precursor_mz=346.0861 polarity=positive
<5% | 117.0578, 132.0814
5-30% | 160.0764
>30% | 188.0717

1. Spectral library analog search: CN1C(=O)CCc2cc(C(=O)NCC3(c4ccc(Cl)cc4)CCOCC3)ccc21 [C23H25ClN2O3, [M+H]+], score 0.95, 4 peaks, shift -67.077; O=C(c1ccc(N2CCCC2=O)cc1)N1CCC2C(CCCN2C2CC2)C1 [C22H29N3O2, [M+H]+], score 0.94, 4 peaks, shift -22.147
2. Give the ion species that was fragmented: [M+H]+
3. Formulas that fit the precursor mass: C12H18ClF2NO6 (-0.7 ppm), C16H15N3O4S (+1.4 ppm), C9H12F5N7S (-2.0 ppm), C11H13ClF5N5 (+2.5 ppm), C14H14F3N3O2S (+8.5 ppm); 90 CHNOPSFCl formulas within 10 ppm
4. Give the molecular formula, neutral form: C16H15N3O4S
5. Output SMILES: CN1C(=O)CCc2cc(C(=O)NCc3nc(C(=O)O)cs3)ccc21
6. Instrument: Bruker timsTOF Pro 2
7. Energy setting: 40 eV
8. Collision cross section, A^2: 185.8
